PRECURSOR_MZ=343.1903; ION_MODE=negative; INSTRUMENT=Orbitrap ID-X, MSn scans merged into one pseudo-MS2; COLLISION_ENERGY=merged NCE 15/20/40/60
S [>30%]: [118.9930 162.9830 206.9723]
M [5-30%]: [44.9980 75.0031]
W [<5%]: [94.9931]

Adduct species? [M+Cl]-. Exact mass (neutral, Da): 308.2212. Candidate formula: C16H28N4O2. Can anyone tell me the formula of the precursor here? C16H28ClN4O2-. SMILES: CCCCn1ncc(NC(=O)NCC2CCOC(C)C2)c1C.
